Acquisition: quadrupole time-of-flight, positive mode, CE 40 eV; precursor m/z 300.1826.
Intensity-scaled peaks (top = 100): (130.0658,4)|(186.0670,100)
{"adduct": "[M+H]+", "formula": "C16H21N5O", "fragments": "186.0670 C10H8N3O+", "smiles": "CC1CN(C)CCN1C(=O)c1cn(C)nc1-c1cccnc1"}
